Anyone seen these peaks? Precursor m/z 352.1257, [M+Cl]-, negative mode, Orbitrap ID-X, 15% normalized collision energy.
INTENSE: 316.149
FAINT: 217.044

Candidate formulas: C17H23N3OS (+0.4 ppm), C14H24FN3O2S (-3.2 ppm), C12H18F3N7 (-4.0 ppm); 15 CHNOPSFCl formulas within 5 ppm
So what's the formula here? C17H23N3OS
Annotate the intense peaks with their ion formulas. 316.149 C17H22N3OS-; 217.044 C11H9N2OS-
Functional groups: amide; thioether; benzene ring; imidazole
Identify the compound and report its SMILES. Cc1cc2[nH]c(SCC(=O)N3CCCCCC3)nc2cc1C
Name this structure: 2-(1-azepanyl)-2-oxoethyl 5,6-dimethyl-1H-benzimidazol-2-yl sulfide
